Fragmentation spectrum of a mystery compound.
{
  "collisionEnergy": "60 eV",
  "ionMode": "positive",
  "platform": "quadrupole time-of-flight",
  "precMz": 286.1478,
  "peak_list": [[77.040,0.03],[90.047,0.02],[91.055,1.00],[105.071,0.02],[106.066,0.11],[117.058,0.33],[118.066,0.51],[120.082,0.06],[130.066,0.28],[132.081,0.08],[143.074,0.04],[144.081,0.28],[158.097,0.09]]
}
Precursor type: [M+H]+. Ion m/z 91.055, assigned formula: C7H7+. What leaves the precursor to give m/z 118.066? C6H16O3S. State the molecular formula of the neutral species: C14H23NO3S. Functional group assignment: sulfone, methoxy, aniline nitrogen, benzene ring. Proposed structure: CCCC(CNc1ccccc1CS(C)(=O)=O)OC.
